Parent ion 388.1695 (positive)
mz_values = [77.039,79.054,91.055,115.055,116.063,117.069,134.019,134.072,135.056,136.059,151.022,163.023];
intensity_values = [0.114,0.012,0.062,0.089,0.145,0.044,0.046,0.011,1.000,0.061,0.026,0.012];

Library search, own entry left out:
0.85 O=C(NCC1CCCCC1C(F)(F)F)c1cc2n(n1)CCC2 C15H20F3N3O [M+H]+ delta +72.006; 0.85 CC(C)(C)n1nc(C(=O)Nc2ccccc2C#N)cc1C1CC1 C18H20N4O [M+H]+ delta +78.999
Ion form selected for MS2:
[M+H]+
MolecularFormula:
C20H25N3O3S
Which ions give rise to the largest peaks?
135.056 C7H7N2O+, 116.063 C9H8+, 115.055 C9H7+, 91.055 C7H7+, 77.039 C6H5+
Compound:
1-tert-butyl-5-cyclopropyl-N-(1,1-dioxo-3,4-dihydro-2H-1lambda6-benzothiopyran-4-yl)-1H-pyrazole-3-carboxamide
Give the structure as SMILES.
CC(C)(C)n1nc(C(=O)NC2CCS(=O)(=O)c3ccccc32)cc1C1CC1
Instrument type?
Bruker timsTOF Pro 2
Which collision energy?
60 eV
CCS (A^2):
196.4
